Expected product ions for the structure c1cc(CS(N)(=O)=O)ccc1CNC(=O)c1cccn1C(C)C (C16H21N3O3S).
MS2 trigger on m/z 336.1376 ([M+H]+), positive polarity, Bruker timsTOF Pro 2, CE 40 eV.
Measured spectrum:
136.077 (100, C8H10NO+), 104.063 (97, C8H8+), 94.030 (95, C5H4NO+), 120.082 (81, C8H10N+), 110.097 (40, C7H12N+), 184.044 (35, C8H10NO2S+), 68.050 (32, C4H6N+), 119.050 (18, C8H7O+), 91.055 (15, C7H7+), 93.070 (12, C7H9+), 213.102 (6, C13H13N2O+), 103.055 (5, C8H7+), 121.066 (3, C8H9O+), 78.047 (3, C6H6+), 77.039 (2, C6H5+), 118.066 (2, C8H8N+), 66.034 (2, C4H4N+)
